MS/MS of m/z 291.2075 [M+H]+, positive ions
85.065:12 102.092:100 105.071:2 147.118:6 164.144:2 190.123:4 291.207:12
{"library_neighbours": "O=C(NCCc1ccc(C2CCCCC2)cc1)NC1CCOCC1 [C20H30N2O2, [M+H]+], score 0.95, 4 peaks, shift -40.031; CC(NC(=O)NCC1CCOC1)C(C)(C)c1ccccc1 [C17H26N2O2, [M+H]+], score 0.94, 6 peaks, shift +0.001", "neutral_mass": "290.1994", "formula": "C17H26N2O2", "precursor_ion": "C17H27N2O2+", "smiles": "c1(C)ccc(C(C)(C)CNC(=O)NC2CCOCC2)cc1", "name": "3-[2-methyl-2-(4-methylphenyl)propyl]-1-(oxan-4-yl)urea", "instrument": "Bruker timsTOF Pro 2", "collision_energy": "20 eV"}
